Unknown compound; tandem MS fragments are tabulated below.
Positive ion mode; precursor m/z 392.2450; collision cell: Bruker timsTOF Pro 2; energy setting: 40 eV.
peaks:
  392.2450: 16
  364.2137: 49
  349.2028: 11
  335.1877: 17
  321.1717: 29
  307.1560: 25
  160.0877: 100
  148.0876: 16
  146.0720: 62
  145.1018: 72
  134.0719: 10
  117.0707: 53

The [M+H]+ assignment implies a neutral mass of 392.2450 - 1.0073 = 391.2377 Da.
Elemental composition C23H29N5O (+1.3 ppm, RDBE 12), picked from 32 formulas within 10 ppm.
Given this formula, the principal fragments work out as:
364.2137 C21H26N5O+, loss of ethylene (C2H4)
335.1877 C20H23N4O+, loss of C3H7N
321.1717 C19H21N4O+, loss of C4H9N
307.1560 C18H19N4O+, loss of C5H11N
160.0877 C9H10N3+, loss of C14H20N2O
148.0876 C8H10N3+, loss of C15H20N2O
146.0720 C8H8N3+, loss of C15H22N2O
145.1018 C11H13+, loss of C12H17N5O
117.0707 C9H9+, loss of C14H21N5O
Answer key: 4-{6-methyl-2-[1-(2-methylphenyl)cyclobutanecarbonyl]-2,6-diazaspiro[3.4]octan-8-yl}pyrimidin-2-amine (C23H29N5O); SMILES Cc1ccccc1C1(C(=O)N2CC3(CN(C)CC3c3ccnc(N)n3)C2)CCC1
